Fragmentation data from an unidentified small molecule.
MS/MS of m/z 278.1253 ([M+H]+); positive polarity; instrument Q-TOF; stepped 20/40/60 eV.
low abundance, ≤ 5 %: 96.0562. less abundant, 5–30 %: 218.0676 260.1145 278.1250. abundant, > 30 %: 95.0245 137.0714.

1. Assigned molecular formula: C12H15N5O3
2. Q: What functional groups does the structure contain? carboxylic acid; amide; pyrazole
3. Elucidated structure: CC(C)n1ccc(C(=O)Nc2ccn(CC(=O)O)n2)n1
